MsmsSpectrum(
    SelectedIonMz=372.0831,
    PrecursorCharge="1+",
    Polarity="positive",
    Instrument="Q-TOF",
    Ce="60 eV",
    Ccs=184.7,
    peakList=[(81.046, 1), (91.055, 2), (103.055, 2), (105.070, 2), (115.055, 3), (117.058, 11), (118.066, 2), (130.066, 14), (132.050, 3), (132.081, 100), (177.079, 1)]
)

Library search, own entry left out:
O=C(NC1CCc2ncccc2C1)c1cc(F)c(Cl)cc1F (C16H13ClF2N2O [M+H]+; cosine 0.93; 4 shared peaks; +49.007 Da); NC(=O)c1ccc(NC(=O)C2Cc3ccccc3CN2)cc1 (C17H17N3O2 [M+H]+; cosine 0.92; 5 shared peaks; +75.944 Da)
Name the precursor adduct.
[M+H]+
What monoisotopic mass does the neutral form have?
371.0751
Composition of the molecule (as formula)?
C15H15F2N3O4S
PRECURSOR_FORMULA:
C15H16F2N3O4S+
Top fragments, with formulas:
130.066 C9H8N+, 117.058 C8H7N+, 115.055 C9H7+
Annotated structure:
O=C(O)C1CCN(S(=O)(=O)c2cnn(CC(F)F)c2)c2ccccc21
